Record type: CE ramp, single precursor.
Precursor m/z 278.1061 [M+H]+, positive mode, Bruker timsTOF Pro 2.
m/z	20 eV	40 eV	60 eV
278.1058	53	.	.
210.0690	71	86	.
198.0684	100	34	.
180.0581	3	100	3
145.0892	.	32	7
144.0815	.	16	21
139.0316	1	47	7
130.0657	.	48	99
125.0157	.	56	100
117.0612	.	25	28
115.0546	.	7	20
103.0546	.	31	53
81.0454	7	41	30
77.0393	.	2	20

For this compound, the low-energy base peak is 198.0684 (C10H13ClNO+) and the high-energy base peak is 125.0157 (C7H6Cl+).
Q: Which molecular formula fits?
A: C14H16ClN3O
Q: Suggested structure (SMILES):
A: Clc1ccc(C2CN(Cc3ncc[nH]3)CCO2)cc1
